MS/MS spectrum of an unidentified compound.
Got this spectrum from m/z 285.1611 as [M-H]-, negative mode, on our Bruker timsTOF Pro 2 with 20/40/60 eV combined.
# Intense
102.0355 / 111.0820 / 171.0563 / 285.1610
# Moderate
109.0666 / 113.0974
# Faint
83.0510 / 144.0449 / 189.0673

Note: [M-H]- assumed; M = 285.1611 + 1.0073 = 286.1684 Da.
My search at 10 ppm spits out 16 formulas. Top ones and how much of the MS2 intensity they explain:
C17H22N2O2 +0.9 ppm, 100%
C10H22N8S -1.5 ppm, 48%
C7H20F2N8O2 +2.3 ppm, 49%
C10H19FN8O +6.3 ppm, 79%
Fragment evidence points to C17H22N2O2; deviation +0.9 ppm, 8 rings plus double bonds.
What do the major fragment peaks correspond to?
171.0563 C10H7N2O-, loss of C7H14O
144.0449 C9H6NO-, loss of C8H15NO
113.0974 C7H13O-, loss of C10H8N2O
111.0820 C7H11O-, loss of C10H10N2O
109.0666 C7H9O-, loss of C10H12N2O
102.0355 C7H4N-, loss of C10H17NO2
Q: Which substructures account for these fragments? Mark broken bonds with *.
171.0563 *CCNC(=O)c1ccc(C#N)cc1
144.0449 *CCNC(=O)c1ccc(*)cc1
113.0974 *OC1CCCCC1C
111.0820 *OC1CCCCC1C
Answer: C17H22N2O2, CC1CCCCC1OCCNC(=O)c1ccc(C#N)cc1
A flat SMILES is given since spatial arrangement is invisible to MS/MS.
